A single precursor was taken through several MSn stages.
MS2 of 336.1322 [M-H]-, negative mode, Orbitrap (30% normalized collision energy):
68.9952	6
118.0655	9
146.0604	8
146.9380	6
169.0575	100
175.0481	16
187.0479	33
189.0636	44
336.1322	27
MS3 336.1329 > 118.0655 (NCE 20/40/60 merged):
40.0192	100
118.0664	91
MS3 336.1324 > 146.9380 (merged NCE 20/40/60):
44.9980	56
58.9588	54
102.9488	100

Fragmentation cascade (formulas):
C17H17F3N3O- -(C9H9F3N2O)-> C8H8N-
{"formula": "C17H18F3N3O", "smiles": "CC(NC(=O)Cn1nc(C(F)(F)F)cc1C1CC1)c1ccccc1"}
